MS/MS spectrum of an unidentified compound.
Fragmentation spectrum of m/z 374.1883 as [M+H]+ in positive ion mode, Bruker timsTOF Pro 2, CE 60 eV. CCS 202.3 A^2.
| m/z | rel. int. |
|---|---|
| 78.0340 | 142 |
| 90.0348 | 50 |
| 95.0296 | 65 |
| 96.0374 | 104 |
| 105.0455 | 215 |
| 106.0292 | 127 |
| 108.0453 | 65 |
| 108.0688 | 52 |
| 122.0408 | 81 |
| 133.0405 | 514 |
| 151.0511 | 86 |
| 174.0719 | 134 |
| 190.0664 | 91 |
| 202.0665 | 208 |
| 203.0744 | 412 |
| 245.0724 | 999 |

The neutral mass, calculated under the [M+H]+ assumption, is 374.1883 - 1.0073 = 373.1810 Da.
Entry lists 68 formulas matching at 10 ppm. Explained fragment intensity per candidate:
C11H26F2N7O3P +2.0 ppm, 90%
C20H24FN3O3 +2.3 ppm, 100%
C12H23N9O5 -3.2 ppm, 93%
Alternative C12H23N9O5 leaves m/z 96.0374 unexplained; C20H24FN3O3 annotates it as C6H5F+.
The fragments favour C20H24FN3O3 (+2.3 ppm; RDBE 10).
Fragment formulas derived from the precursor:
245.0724 C13H10FN2O2+, loss of C7H15NO
203.0744 C12H10FNO+, loss of C8H15N2O2
202.0665 C12H9FNO+, loss of C8H16N2O2
174.0719 C11H9FN+, loss of C9H16N2O3
106.0292 C6H4NO+, loss of C14H21FN2O2
96.0374 C6H5F+, loss of C14H20N3O3
78.0340 C5H4N+, loss of C15H21FN2O3
Give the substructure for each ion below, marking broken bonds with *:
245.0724 *C(=O)NCc1ccc(Oc2ccc(F)cc2)nc1
203.0744 *Cc1ccc(Oc2ccc(F)cc2)nc1
202.0665 *Cc1ccc(Oc2ccc(F)cc2)nc1
106.0292 *Cc1ccc(O*)nc1
Identity: 3-(2,2-dimethyloxan-4-yl)-1-{[6-(4-fluorophenoxy)pyridin-3-yl]methyl}urea, C20H24FN3O3, structure c1(CNC(=O)NC2CCOC(C)(C)C2)ccc(Oc2ccc(F)cc2)nc1.
